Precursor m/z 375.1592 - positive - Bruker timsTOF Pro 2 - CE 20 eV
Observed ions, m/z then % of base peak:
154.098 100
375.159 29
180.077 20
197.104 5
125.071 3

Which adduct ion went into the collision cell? [M+H]+. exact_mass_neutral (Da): 374.1510. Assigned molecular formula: C19H23ClN4O2. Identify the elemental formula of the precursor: C19H24ClN4O2+. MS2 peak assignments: 197.104 C8H13N4O2+, 180.077 C8H10N3O2+, 154.098 C7H12N3O+. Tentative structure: Cc1noc(C2CCN(C(=O)NC3CCC(c4ccc(Cl)cc4)C3)C2)n1. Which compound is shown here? N-[3-(4-chlorophenyl)cyclopentyl]-3-(3-methyl-1,2,4-oxadiazol-5-yl)pyrrolidine-1-carboxamide.
